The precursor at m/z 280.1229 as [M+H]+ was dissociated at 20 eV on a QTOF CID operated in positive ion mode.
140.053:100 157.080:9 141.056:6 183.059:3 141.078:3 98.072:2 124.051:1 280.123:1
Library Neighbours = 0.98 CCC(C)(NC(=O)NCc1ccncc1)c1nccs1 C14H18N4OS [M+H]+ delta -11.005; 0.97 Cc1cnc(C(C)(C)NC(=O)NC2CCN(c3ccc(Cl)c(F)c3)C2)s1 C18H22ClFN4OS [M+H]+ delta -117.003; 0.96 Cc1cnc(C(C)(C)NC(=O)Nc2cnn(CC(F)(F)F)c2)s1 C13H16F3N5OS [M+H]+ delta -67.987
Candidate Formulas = C12H17N5OS (+0.9 ppm), C10H19FN3O3P (+2.9 ppm), C7H12F3N9 (-4.1 ppm); 20 CHNOPSFCl formulas within 10 ppm
Formula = C12H17N5OS
Smiles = CCc1nc(C(C)NC(=O)Nc2cnn(C)c2)cs1
